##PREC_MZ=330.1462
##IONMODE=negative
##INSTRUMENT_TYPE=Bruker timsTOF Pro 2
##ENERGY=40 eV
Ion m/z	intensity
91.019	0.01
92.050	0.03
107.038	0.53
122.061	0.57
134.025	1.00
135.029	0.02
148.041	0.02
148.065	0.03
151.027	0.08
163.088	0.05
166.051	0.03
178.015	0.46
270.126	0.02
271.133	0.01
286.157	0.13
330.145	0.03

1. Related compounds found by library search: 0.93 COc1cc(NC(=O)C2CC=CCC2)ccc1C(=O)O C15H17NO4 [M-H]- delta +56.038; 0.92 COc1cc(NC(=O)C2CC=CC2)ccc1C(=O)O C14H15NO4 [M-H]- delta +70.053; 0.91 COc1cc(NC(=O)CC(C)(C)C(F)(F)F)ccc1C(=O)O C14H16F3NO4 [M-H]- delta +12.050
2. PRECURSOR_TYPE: [M-H]-
3. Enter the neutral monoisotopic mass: 331.1532
4. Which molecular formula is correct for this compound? C17H21N3O4
5. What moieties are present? carboxylic acid, amide, methoxy, benzene ring, pyrazole
6. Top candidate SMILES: COc1cc(NC(=O)CCc2c(C)nn(C)c2C)ccc1C(=O)O
